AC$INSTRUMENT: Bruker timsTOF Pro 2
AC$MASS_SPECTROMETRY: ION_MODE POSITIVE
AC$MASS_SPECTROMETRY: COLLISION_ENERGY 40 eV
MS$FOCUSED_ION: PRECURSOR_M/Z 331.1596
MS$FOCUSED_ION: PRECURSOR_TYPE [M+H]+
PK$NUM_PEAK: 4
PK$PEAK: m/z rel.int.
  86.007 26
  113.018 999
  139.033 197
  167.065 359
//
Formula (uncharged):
C17H22N4OS
In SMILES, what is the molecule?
CNC(=O)Cc1ccc(NC2CCN(c3nccs3)CC2)cc1
